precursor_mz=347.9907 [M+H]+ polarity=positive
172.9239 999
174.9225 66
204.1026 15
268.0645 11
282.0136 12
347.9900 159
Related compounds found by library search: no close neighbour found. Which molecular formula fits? C12H14BrNO4S. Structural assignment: C=CCN(C(=O)c1coc(Br)c1)C1CCS(=O)(=O)C1. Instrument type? Bruker timsTOF Pro 2. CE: 20 eV. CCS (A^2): 166.7.
